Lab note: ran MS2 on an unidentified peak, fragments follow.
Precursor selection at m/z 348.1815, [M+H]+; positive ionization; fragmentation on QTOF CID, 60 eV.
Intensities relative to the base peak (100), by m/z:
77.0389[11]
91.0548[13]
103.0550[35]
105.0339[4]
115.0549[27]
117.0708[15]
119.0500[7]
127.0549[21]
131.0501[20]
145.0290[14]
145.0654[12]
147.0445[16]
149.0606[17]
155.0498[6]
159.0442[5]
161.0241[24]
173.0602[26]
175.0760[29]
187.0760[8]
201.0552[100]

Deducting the [M+H]+ adduct from the precursor gives 348.1815 - 1.0073 = 347.1742 Da.
Candidates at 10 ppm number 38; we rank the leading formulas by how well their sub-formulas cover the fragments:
C19H25NO5 +2.7 ppm, 100%
C17H22FN5O2 -4.4 ppm, 94%
C18H26N3O2P -5.9 ppm, 94%
C19H26ClN3O -6.4 ppm, 70%
Preferred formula C19H25NO5 -- +2.7 ppm, RDBE 8, strongest fragment support.
Proposed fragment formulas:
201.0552 C12H9O3+, loss of C7H17NO2
175.0760 C11H11O2+, loss of C8H15NO3
173.0602 C11H9O2+, loss of C8H17NO3
161.0241 C9H5O3+, loss of C10H21NO2
127.0549 C10H7+, loss of C9H19NO5
115.0549 C9H7+, loss of C10H19NO5
103.0550 C8H7+, loss of C11H19NO5
Hit: 2-(2,3-dihydro-1,4-benzodioxin-5-yl)-1-(2,2-dimethylpropyl)-6-oxopiperidine-3-carboxylic acid, C19H25NO5, CC(C)(C)CN1C(=O)CCC(C(=O)O)C1c1cccc2c1OCCO2
